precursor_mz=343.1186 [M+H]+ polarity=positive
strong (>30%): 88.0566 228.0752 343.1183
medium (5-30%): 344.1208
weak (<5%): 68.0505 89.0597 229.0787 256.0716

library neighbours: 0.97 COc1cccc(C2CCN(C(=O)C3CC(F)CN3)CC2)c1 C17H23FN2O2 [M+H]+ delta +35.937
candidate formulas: C12H18N6O4S (+0.9 ppm), C15H14F4N4O (+2.8 ppm), C13H14N10S (-3.0 ppm); 79 CHNOPSFCl formulas within 10 ppm
formula: C15H14F4N4O
precursor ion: C15H15F4N4O+
fragments: 88.0566 C4H7FN+, 68.0505 C4H6N+
smiles: O=C(Nc1cnn(-c2ccc(C(F)(F)F)cc2)c1)C1CC(F)CN1
instrument: Bruker timsTOF Pro 2
collision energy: 20 eV
ccs: 189.5
